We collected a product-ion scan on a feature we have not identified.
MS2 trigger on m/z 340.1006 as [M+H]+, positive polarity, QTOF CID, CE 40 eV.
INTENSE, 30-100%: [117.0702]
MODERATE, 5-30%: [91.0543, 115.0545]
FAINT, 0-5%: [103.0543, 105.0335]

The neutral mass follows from [M+H]+ as 340.1006 - 1.0073 = 339.0933 Da.
formula_candidates=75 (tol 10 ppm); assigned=C19H17NO3S; error=+1.2 ppm; rdbe=12
Fragment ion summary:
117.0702 C9H9+, loss of C10H9NO3S
115.0545 C9H7+, loss of C10H11NO3S
91.0543 C7H7+, loss of C12H11NO3S; benzyl/tropylium
Substructures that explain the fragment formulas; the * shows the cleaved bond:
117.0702 *CC=Cc1ccccc1
115.0545 *CC=Cc1ccccc1
In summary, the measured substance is c1ccccc1C=CCS(=O)(=O)Cc1coc(-c2ccccc2)n1, of composition C19H17NO3S.
